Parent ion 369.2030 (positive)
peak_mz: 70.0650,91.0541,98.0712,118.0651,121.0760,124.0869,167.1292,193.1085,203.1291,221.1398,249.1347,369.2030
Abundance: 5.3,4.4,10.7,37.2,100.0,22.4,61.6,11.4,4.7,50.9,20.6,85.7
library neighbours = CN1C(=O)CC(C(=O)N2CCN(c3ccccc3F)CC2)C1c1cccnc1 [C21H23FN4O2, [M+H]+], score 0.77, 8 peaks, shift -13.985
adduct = [M+H]+
candidate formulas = C15H29FN2O7 (-0.4 ppm), C19H24N6O2 (-1.0 ppm), C11H26ClFN10O (-1.7 ppm); 30 CHNOPSFCl formulas within 5 ppm
formula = C19H24N6O2
fragments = 221.1398 C11H17N4O+; 167.1292 C8H15N4+; 124.0869 C6H10N3+; 121.0760 C7H9N2+; 118.0651 C8H8N+
diagnostic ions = 70.0650 = pyrrolinium (proline/pyrrolidine immonium)
smiles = CN1C(=O)CC(C(=O)N2CCN(c3nccn3C)CC2)C1c1cccnc1
instrument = Orbitrap ID-X
collision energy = NCE 20/45/60 merged
